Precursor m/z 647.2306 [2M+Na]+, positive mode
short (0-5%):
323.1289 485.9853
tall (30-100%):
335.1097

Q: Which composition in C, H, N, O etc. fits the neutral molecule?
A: C14H15F3N4O
Q: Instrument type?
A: Bruker timsTOF Pro 2
Q: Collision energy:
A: 40 eV
Q: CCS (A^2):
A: 235.9
